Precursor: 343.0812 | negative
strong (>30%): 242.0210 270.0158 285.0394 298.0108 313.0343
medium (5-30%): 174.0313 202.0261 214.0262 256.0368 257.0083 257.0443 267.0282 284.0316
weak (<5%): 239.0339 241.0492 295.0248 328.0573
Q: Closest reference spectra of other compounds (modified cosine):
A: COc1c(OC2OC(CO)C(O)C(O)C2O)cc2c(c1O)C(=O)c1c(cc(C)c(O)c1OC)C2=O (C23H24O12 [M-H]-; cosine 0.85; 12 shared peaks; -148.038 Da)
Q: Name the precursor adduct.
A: [M-H]-
Q: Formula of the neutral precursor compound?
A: C18H16O7
Q: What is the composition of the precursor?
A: C18H15O7-
Q: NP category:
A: Polyketides / Polycyclic aromatic polyketides
Q: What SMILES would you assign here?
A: COc1cc2c(c(O)c1OC)C(=O)c1c(cc(C)c(O)c1OC)C2=O
Q: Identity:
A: Obtusin
Q: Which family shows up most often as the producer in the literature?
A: Fabaceae
Q: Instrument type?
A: Orbitrap ID-X
Q: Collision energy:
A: NCE 60
